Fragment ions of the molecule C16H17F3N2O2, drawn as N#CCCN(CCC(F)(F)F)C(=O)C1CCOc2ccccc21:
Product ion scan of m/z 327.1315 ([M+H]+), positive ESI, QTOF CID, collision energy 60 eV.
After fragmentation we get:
77.0391, 22 = C6H5+; 79.0546, 21 = C6H7+; 91.0553, 4; 103.0551, 18; 105.0341, 4 = C7H5O+; 105.0708, 100; 115.0551, 6; 133.0292, 3 = C8H5O2+; 133.0657, 27
CCS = 165.7
